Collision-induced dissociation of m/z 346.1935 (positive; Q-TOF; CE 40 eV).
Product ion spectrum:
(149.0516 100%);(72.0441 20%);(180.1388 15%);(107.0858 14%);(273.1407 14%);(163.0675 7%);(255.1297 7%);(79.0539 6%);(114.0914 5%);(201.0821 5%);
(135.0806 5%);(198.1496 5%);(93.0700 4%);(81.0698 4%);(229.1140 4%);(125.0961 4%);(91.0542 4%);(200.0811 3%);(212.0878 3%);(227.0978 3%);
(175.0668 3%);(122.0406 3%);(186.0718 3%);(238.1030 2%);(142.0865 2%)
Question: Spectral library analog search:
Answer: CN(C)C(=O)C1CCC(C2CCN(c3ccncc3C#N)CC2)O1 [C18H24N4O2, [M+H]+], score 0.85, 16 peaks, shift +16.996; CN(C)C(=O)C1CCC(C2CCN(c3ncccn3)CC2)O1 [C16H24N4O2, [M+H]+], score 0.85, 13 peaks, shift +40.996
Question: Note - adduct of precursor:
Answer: [M+H]+
Question: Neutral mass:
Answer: 345.1853
Question: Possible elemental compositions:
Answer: C21H28ClNO (+0.8 ppm), C19H24FN3O2 (+2.8 ppm), C16H28ClF4N (+4.6 ppm), C16H28FN3O2S (-7.0 ppm); 39 CHNOPSFCl formulas within 10 ppm
Question: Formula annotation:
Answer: C19H24FN3O2
Question: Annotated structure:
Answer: C1CN(c2cccc(F)c2C#N)CCC1C1CCC(C(=O)N(C)C)O1
Question: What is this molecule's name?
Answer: (2R,5S)-5-[1-(2-cyano-3-fluorophenyl)piperidin-4-yl]-N,N-dimethyloxolane-2-carboxamide
